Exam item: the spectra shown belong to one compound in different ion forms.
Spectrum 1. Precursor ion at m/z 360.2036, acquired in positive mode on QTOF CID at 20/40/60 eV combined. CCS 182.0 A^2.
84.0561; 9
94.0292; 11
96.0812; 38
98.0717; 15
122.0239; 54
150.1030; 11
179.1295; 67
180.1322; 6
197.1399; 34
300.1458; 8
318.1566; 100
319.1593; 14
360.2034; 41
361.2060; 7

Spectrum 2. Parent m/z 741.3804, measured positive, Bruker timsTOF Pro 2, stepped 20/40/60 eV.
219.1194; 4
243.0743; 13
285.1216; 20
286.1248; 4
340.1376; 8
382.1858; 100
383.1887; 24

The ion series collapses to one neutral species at 359.1963 from 360.2036 as [M+H]+, 359.1956 from 741.3804 as [2M+Na]+.
- Elemental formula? C18H25N5O3
- Peak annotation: from the [2M+Na]+ precursor, 382.1858 C18H25N5NaO3+; 340.1376 C15H19N5NaO3+; 285.1216 C14H18N2NaO3+; 243.0743 C11H12N2NaO3+
- Resolved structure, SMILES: CC(C)Oc1ncccc1C(=O)N1CCCC(O)(Cc2nncn2C)C1
